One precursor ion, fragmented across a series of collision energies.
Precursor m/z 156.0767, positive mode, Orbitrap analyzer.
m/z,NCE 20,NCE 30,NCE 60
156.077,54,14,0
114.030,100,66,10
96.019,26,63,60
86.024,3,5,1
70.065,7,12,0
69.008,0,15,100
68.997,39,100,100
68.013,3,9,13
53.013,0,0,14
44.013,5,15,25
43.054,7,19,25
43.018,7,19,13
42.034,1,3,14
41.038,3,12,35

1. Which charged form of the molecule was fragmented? [M+H]+
2. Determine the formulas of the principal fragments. 114.030 C3H4N3O2+, 96.019 C3H2N3O+, 53.013 C2HN2+, 43.054 C3H7+, 41.038 C3H5+
3. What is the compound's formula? C6H9N3O2
4. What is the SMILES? CC(C)n1cc(C(=O)O)nn1
